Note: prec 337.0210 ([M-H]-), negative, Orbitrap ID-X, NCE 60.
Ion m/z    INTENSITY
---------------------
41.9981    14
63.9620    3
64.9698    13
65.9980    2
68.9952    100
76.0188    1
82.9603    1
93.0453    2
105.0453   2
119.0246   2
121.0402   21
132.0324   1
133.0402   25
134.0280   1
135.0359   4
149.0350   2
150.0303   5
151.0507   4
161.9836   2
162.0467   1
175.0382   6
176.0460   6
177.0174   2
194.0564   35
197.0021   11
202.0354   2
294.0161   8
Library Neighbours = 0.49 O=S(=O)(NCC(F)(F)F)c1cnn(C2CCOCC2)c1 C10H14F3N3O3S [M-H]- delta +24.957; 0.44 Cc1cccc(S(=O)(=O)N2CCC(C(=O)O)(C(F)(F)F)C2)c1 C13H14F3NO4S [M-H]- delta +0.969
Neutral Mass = 338.0297
Formula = C10H9F3N4O4S
Diagnostic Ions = 41.9981 = cyanate
Rdbe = 7
Smiles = Cn1c(=O)[nH]c(=O)c2cc(S(=O)(=O)NCC(F)(F)F)cnc21
